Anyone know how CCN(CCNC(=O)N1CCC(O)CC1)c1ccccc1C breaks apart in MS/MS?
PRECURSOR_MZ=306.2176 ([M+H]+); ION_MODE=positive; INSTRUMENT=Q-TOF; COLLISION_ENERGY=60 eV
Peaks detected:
m/z (Th)   intensity  label
70.029     3          C3H4NO+
82.029     6          C4H4NO+
82.066     8          C5H8N+
84.081     47         C5H10N+
91.055     6          C7H7+
99.056     77         C4H7N2O+
100.040    3          C4H6NO2+
106.066    3          C7H8N+
109.077    4          C6H9N2+
110.060    9          C6H8NO+
118.065    7          C8H8N+
119.073    5          C8H9N+
120.081    52         C8H10N+
125.071    27         C6H9N2O+
128.071    7          C6H10NO2+
132.081    6          C9H10N+
134.097    7          C9H12N+
135.104    4          C9H13N+
153.102    25         C8H13N2O+
171.113    100        C8H15N2O2+
